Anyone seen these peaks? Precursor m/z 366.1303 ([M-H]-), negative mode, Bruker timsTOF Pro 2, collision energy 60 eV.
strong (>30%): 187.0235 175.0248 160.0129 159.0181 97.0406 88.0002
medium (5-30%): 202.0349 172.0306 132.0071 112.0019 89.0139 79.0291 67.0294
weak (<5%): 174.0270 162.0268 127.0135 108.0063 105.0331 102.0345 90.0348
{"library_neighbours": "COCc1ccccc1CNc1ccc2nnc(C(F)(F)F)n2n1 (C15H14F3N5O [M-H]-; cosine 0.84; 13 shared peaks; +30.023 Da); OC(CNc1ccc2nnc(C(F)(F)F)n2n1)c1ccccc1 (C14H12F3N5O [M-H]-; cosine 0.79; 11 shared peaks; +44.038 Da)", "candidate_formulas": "C12H17F4N7O2 (-1.1 ppm), C15H16F3N7O (+2.0 ppm), C17H22FN3O3S (+2.7 ppm), C13H26F4NO2PS (+4.8 ppm); 86 CHNOPSFCl formulas within 10 ppm", "formula": "C15H16F3N7O", "groups": "imidazole; trifluoromethyl", "smiles": "CCn1ccnc1C1OCCC1Nc1ccc2nnc(C(F)(F)F)n2n1"}
